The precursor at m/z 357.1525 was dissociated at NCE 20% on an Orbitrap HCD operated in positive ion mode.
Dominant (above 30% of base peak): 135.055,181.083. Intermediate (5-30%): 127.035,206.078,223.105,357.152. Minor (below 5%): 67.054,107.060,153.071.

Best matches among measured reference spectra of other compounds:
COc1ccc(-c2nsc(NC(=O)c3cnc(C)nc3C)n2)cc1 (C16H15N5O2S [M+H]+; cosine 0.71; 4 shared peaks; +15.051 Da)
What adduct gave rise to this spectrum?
[M+H]+
Chemical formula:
C19H18F2N4O
Note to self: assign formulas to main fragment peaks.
223.105 C12H13F2N2+; 181.083 C11H11F2+; 135.055 C7H7N2O+; 127.035 C7H5F2+
DBE:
12
Notes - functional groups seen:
benzene ring; aryl fluoride
Translate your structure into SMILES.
Fc1ccc(C2(c3noc(CCc4cnccn4)n3)CCCC2)c(F)c1
